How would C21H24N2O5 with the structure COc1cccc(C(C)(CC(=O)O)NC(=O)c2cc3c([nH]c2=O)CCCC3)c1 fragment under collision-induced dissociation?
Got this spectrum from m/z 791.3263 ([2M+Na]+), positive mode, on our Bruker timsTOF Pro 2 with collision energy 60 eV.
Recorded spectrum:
strong (>30%): 176.071 193.100 215.079
medium (5-30%): 193.096
Collision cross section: 272.3
